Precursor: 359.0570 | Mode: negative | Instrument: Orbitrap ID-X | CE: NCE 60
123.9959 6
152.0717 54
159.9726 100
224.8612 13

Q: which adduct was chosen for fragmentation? [M+HCOO]-. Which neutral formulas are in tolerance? C14H16Cl2N2O2 (-0.3 ppm), C9H13ClF2N4O4 (-1.7 ppm), C10H11FN6O3S (-3.0 ppm); 42 CHNOPSFCl formulas within 5 ppm. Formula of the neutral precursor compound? C14H16Cl2N2O2. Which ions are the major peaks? 159.9726 C6H4Cl2N-, 152.0717 C8H10NO2-, 123.9959 C6H3ClN-. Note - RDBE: 7. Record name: Lu AF21934. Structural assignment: NC(=O)C1CCCCC1C(=O)Nc1ccc(Cl)c(Cl)c1.
